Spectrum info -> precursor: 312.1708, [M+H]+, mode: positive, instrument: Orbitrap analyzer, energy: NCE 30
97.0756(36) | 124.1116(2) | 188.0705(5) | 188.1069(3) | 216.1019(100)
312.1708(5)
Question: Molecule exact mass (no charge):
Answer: 311.1634
Question: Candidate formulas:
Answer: C18H21N3O2 (+0.5 ppm), C8H19F2N9O2 (+1.8 ppm), C12H27Cl2N5 (-2.7 ppm), C15H22FN3O3 (-3.2 ppm); 13 CHNOPSFCl formulas within 5 ppm
Question: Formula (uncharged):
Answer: C18H21N3O2
Question: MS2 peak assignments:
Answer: 216.1019 C13H14NO2+; 188.0705 C11H10NO2+; 97.0756 C5H9N2+
Question: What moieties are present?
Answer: imide; benzene ring; pyrazole
Question: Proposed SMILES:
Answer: CCc1ccc(N2C(=O)CC(Cn3nc(C)cc3C)C2=O)cc1
